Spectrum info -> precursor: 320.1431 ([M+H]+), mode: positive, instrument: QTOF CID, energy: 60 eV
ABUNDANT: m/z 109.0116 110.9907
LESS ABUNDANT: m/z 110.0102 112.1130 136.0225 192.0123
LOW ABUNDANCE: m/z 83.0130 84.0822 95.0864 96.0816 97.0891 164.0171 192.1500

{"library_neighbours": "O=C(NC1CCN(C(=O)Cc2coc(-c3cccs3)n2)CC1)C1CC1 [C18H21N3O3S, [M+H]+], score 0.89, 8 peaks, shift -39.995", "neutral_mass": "319.1354", "formula": "C16H21N3O2S", "smiles": "CC1CCCN(C(=O)Cc2coc(-c3cccs3)n2)C1CN"}
